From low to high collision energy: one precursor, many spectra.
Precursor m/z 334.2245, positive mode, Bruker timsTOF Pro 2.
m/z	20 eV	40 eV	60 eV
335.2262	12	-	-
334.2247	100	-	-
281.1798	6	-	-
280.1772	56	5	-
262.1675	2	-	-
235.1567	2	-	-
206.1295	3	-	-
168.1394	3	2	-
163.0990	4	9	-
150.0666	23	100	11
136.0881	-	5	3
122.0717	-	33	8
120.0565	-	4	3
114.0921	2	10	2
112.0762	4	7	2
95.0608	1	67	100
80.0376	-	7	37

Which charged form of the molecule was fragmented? [M+H]+. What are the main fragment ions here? 280.1772 C13H22N5O2+; 150.0666 C7H8N3O+; 122.0717 C6H8N3+; 114.0921 C6H12NO+; 80.0376 C4H4N2+. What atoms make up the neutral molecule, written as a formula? C17H27N5O2. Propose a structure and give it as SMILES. CN1CCOC(CN(CC2CC2)C(=O)c2cnc(N(C)C)cn2)C1. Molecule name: N-(cyclopropylmethyl)-5-(dimethylamino)-N-[(4-methylmorpholin-2-yl)methyl]pyrazine-2-carboxamide.
